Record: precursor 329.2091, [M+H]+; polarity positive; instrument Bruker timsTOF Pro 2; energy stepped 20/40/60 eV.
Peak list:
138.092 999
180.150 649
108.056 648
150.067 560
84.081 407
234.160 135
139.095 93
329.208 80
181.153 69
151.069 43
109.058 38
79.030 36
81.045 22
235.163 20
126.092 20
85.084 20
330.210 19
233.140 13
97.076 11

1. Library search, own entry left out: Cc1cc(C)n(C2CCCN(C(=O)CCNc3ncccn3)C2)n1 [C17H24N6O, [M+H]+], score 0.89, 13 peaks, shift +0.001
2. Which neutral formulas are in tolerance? C17H24N6O (+2.0 ppm), C16H29ClN4O (-3.6 ppm), C19H33ClS (+8.1 ppm); 25 CHNOPSFCl formulas within 10 ppm
3. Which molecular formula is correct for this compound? C17H24N6O
4. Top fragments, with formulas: 180.150 C10H18N3+; 138.092 C8H12NO+; 108.056 C5H6N3+
5. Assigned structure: Cc1cc(C)n(CC2CCCN2C(=O)CCNc2ncccn2)n1
